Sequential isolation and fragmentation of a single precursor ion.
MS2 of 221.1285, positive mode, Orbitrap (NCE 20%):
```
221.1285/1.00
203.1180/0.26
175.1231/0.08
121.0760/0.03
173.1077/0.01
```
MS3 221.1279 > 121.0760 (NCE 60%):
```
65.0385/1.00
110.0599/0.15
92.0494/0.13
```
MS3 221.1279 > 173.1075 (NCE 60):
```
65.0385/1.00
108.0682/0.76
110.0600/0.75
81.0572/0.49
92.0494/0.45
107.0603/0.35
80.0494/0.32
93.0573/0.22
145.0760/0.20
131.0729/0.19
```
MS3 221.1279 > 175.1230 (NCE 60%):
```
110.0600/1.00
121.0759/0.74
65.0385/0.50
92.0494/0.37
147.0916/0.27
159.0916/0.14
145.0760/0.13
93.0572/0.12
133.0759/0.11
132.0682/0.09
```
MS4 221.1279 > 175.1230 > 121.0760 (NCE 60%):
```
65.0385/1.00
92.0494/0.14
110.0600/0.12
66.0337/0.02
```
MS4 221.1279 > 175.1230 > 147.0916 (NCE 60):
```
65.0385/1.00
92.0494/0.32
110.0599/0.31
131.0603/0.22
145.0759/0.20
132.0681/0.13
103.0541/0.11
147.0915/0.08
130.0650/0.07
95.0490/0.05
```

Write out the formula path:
C12H17N2O2+ -(C5H8O2)-> C7H9N2+
C12H17N2O2+ -(CH4O2)-> C11H13N2+
C12H17N2O2+ -(CH2O2)-> C11H15N2+ -(C4H6)-> C7H9N2+
C12H17N2O2+ -(CH2O2)-> C11H15N2+ -(C2H4)-> C9H11N2+
What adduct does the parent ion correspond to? [M+H]+. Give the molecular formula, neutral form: C12H16N2O2. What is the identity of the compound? 1-(5-methylpyridin-2-yl)piperidine-4-carboxylic acid. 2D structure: Cc1ccc(N2CCC(C(=O)O)CC2)nc1.
